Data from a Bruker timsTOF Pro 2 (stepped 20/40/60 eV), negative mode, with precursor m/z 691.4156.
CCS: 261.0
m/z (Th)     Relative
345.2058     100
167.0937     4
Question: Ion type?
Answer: [2M-H]-
Question: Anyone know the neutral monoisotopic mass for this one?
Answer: 346.2117
Question: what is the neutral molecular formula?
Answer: C17H26N6O2
Question: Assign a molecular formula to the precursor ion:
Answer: C34H51N12O4-
Question: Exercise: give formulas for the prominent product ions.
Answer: 167.0937 C7H11N4O-
Question: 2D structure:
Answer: c1nn(C(CC)CC)c(C)c1C(=O)N1CCCC(c2nc(=O)[nH][nH]2)C1
